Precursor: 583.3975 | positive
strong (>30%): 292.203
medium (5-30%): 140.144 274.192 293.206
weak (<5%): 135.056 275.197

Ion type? [2M+H]+
Neutral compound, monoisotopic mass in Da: 291.1947
Which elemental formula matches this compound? C16H25N3O2
Give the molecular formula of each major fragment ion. 292.203 C16H26N3O2+; 274.192 C16H24N3O+; 140.144 C9H18N+
What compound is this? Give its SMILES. c1cncc(CNC(=O)N2CCC(C(C)(C)C)C(O)C2)c1
Which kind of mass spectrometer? Bruker timsTOF Pro 2
CE: 40 eV
Collision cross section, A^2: 230.2
